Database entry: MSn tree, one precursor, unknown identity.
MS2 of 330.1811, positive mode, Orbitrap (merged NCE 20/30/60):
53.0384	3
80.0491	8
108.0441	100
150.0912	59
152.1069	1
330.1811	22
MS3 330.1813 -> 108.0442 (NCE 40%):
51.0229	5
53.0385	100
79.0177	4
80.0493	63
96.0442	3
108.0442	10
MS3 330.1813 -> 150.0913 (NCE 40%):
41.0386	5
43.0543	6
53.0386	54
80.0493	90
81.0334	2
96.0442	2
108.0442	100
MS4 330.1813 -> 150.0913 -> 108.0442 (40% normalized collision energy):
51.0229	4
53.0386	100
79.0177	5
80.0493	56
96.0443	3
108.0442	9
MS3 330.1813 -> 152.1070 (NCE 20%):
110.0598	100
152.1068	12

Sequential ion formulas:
C18H24N3O3+ -(C12H18N2O2)-> C6H6NO+
C18H24N3O3+ -(C9H12N2O2)-> C9H12NO+ -(C3H6)-> C6H6NO+
C18H24N3O3+ -(C9H10N2O2)-> C9H14NO+
Adduct	[M+H]+
Formula	C18H23N3O3
Smiles	CCCOc1ccc(CN2CCC(NC(=O)c3ccoc3)C2)cn1
Name	N-{1-[(6-PROPOXYPYRIDIN-3-YL)METHYL]PYRROLIDIN-3-YL}FURAN-3-CARBOXAMIDE
